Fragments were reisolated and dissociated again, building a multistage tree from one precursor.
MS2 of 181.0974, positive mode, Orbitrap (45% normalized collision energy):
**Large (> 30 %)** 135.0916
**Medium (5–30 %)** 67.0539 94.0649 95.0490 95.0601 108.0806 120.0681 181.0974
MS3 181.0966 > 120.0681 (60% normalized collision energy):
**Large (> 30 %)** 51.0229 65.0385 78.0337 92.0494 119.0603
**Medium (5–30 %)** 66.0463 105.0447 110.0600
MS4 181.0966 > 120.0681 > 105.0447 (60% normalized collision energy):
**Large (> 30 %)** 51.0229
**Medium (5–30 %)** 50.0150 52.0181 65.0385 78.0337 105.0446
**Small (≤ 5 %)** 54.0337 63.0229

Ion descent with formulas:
C9H13N2O2+ -(C2H5O2)-> C7H8N2+ -(CH3)-> C6H5N2+
1. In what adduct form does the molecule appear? [M+H]+
2. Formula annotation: C9H12N2O2
3. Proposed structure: Cn1ncc2c1CC(C(=O)O)CC2
